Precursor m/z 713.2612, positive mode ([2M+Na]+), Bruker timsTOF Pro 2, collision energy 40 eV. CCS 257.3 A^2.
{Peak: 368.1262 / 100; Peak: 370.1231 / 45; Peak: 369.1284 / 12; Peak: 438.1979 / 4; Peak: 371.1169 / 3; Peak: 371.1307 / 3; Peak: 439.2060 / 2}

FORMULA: C17H20ClN5O
